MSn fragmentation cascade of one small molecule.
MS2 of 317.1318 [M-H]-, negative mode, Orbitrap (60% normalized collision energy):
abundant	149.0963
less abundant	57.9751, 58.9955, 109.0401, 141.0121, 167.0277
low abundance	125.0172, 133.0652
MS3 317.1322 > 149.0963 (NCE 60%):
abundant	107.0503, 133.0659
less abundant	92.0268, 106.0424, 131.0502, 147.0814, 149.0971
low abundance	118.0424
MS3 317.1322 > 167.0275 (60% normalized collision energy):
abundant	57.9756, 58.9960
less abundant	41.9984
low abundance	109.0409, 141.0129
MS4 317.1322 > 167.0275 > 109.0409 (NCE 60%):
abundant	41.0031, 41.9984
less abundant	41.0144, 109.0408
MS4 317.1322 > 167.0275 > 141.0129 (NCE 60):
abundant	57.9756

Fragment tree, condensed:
C17H21N2O2S- -(C7H8N2OS)-> C10H13O-
C17H21N2O2S- -(C10H14O)-> C7H7N2OS- -(C2H2S)-> C5H5N2O-
C17H21N2O2S- -(C10H14O)-> C7H7N2OS- -(C2H2)-> C5H5N2OS-
Question: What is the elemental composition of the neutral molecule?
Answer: C17H22N2O2S
Question: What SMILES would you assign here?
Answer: Cc1ccc(C(C)C)c(OCCSc2nc(=O)cc(C)[nH]2)c1
